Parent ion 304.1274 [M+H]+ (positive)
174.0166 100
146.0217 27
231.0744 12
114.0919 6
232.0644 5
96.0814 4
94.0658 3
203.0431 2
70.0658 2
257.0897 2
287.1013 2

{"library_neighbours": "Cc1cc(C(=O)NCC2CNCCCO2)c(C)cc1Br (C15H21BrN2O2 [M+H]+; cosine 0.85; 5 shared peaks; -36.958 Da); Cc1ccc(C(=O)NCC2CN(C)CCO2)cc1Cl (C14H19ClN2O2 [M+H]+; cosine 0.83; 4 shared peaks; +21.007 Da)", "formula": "C13H16F3N3O2", "name": "1-{4-[6-(trifluoromethyl)pyridine-3-carbonyl]-1,4-oxazepan-2-yl}methanamine", "smiles": "C(F)(F)(F)c1ccc(C(=O)N2CCCOC(CN)C2)cn1", "instrument": "Bruker timsTOF Pro 2", "collision_energy": "40 eV", "ccs": "171.0"}
